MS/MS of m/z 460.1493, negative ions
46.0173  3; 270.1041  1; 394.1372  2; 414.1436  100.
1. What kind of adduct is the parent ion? [M+HCOO]-
2. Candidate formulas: C22H20F3N3O2 (+0.8 ppm), C11H23ClF5N7O2 (-2.6 ppm), C14H27F2N5O3S2 (-3.0 ppm); 73 CHNOPSFCl formulas within 5 ppm
3. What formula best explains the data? C22H20F3N3O2
4. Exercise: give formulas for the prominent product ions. 414.1436 C22H19F3N3O2-
5. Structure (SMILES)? O=C(Cc1c[nH]c2ccc(F)cc12)NC1CCCN(Cc2ccc(F)cc2F)C1=O
6. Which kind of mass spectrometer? Orbitrap ID-X
7. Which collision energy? NCE 15%
